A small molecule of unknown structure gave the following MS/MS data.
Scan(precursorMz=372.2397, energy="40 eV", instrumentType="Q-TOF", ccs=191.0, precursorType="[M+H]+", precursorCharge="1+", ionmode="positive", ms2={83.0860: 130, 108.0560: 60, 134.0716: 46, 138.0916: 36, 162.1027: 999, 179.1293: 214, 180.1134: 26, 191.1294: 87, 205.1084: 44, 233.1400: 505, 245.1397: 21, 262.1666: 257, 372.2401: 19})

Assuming [M+H]+, what neutral mass results? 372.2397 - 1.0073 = 371.2324 Da.
Elemental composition C20H29N5O2 (+0.8 ppm, RDBE 9), picked from 29 formulas within 10 ppm.
Fragment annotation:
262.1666 C13H20N5O+, loss of C7H10O
233.1400 C12H17N4O+, loss of C8H13NO
205.1084 C10H13N4O+, loss of C10H17NO
191.1294 C10H15N4+, loss of C10H15NO2
179.1293 C9H15N4+, loss of C11H15NO2
162.1027 C9H12N3+, loss of C11H18N2O2
134.0716 C7H8N3+, loss of C13H22N2O2
108.0560 C5H6N3+, loss of C15H24N2O2
83.0860 C6H11+, loss of C14H19N5O2
Best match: 1-cyclohexanecarbonyl-N-[1-(pyridazin-3-yl)piperidin-3-yl]azetidine-3-carboxamide (C20H29N5O2), SMILES O=C(NC1CCCN(c2cccnn2)C1)C1CN(C(=O)C2CCCCC2)C1
FYI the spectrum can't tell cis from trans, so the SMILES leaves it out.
